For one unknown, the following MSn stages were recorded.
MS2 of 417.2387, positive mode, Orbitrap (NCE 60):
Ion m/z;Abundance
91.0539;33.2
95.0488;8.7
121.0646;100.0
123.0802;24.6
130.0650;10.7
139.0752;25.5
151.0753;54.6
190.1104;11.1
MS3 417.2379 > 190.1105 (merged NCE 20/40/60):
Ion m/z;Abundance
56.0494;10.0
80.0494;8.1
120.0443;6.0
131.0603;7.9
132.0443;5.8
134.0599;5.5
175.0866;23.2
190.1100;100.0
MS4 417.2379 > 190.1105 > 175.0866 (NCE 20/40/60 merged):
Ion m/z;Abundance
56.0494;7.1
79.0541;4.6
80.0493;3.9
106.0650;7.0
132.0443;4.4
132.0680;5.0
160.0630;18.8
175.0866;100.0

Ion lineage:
C23H33N2O5+ -(C12H19O4)-> C11H14N2O+ -(CH3)-> C10H11N2O+
{"adduct": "[M+H]+", "formula": "C23H32N2O5", "smiles": "COc1ccc(OC)c(COCC(O)CN2CCN(c3ccccc3OC)CC2)c1"}
